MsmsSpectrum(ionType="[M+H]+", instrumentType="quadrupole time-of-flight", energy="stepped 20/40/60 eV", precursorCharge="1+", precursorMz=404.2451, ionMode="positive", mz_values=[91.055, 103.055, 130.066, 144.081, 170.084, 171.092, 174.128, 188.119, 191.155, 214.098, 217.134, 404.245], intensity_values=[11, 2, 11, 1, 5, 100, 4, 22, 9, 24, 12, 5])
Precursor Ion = C24H30N5O+
Formula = C24H29N5O
Groups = tertiary amine; urea; benzene ring; piperidine; imidazole
Smiles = Cn1ccnc1C(NC(=O)NC1CCN(Cc2ccccc2)CC1)c1ccccc1
